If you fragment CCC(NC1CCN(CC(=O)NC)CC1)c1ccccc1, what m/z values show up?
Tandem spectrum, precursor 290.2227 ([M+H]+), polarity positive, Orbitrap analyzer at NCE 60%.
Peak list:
101.0706(2), 96.0804(18), 91.0539(100), 84.0804(4), 70.0648(2), 55.0540(5), 44.0493(6)
